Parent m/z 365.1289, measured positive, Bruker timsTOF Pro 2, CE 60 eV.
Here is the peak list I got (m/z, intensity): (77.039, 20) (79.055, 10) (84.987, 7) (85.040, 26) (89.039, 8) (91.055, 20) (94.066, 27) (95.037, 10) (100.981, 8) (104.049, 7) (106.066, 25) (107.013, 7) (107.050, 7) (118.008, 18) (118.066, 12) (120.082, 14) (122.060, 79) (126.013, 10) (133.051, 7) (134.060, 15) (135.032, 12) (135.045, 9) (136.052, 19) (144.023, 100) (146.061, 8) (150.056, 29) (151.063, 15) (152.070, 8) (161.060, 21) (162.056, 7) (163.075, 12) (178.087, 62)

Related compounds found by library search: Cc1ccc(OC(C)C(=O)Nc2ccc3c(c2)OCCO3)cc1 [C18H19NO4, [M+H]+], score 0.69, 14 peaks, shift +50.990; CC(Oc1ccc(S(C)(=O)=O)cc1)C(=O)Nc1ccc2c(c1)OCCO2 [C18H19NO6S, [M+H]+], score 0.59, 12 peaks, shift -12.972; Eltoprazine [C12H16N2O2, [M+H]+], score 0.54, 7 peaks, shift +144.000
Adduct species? [M+H]+
Computed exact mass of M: 364.1205
So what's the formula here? C16H20N4O4S
Assigned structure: CCCn1c(O)nnc1SC(C)C(=O)Nc1ccc2c(c1)OCCO2
